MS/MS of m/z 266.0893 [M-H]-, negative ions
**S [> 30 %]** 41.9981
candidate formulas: C10H13N5O4 (-0.7 ppm), C10H21NO3S2 (+1.1 ppm), C11H14FN5S (+4.4 ppm); 9 CHNOPSFCl formulas within 5 ppm
formula: C10H13N5O4
diagnostic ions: 41.9981 = cyanate
class: Pyrimidine nucleosides / Pyrimidine 2,3-dideoxyribonucleosides
smiles: Cc1cn(C2CC(N=[N+]=[N-])C(CO)O2)c(=O)[nH]c1=O
name: zidovudine [azt]
instrument: Orbitrap ID-X
collision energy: NCE 60
